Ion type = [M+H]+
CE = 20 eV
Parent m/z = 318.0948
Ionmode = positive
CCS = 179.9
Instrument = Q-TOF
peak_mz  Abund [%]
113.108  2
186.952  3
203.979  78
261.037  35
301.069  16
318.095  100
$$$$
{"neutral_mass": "317.0868", "formula": "C12H19N3O3S2", "precursor_ion": "C12H20N3O3S2+", "fragments": "301.069 C12H17N2O3S2+; 261.037 C9H13N2O3S2+; 203.979 C6H6NO3S2+", "smiles": "Cc1sc(C(=O)N2CC(C)NC(C)C2)cc1S(N)(=O)=O"}
